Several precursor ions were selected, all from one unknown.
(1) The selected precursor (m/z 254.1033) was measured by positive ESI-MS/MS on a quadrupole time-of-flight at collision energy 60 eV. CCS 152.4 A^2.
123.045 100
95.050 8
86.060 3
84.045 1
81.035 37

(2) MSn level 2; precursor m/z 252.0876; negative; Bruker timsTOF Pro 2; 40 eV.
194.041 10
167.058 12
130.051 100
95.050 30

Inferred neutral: 253.0960 from 254.1033 as [M+H]+, 253.0949 from 252.0876 as [M-H]-
Formula: C12H15NO5
Fragments: from the [M+H]+ precursor, 123.045 C7H7O2+, 95.050 C6H7O+, 81.035 C5H5O+
Smiles: Cc1cc(C(=O)N2CCOC(C(=O)O)C2)c(C)o1
Name: 4-(2,5-dimethylfuran-3-carbonyl)morpholine-2-carboxylic acid
